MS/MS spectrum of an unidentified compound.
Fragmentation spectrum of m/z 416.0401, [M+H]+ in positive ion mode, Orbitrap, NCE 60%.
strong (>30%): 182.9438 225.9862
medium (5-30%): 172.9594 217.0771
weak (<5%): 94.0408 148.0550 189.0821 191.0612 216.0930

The [M+H]+ assignment implies a neutral mass of 416.0401 - 1.0073 = 415.0328 Da.
Allowing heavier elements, C19H15BrFN3O2 fits at -0.8 ppm (RDBE 13).
Breaking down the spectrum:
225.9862 C9H9BrNO+, loss of C10H7FN2O
217.0771 C12H10FN2O+, loss of C7H6BrNO
191.0612 C10H8FN2O+, loss of C9H8BrNO
182.9438 C7H4BrO+, loss of C12H12FN3O
Product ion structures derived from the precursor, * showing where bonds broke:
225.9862 *CCNC(=O)c1cccc(Br)c1
217.0771 *CCn1nc(-c2ccc(F)cc2)ccc1=O
191.0612 *n1nc(-c2ccc(F)cc2)ccc1=O
182.9438 *C(=O)c1cccc(Br)c1
Final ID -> O=C(NCCn1nc(-c2ccc(F)cc2)ccc1=O)c1cccc(Br)c1 | C19H15BrFN3O2
